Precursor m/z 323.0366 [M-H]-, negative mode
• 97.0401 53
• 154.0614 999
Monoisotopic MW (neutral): 324.0448
Which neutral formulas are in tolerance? C9H11F3N6S2 (0.0 ppm), C9H18ClFO7S (-2.2 ppm), C13H13ClN4O2S (-2.8 ppm), C11H7ClF2N8 (-3.5 ppm); 55 CHNOPSFCl formulas within 5 ppm
Based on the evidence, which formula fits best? C13H13ClN4O2S
Fragment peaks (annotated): 97.0401 C4H5N2O-
Functional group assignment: aniline nitrogen, benzene ring, pyrimidine, aryl chloride
Connectivity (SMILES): Cn1c(NC(=S)Nc2ccc(Cl)cc2)cc(=O)n(C)c1=O
Assigned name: N-(4-chlorophenyl)-N'-(1,3-dimethyl-2,6-dioxo-1,2,3,6-tetrahydro-4-pyrimidinyl)thiourea
Instrument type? Orbitrap ID-X
Which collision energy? NCE 30%
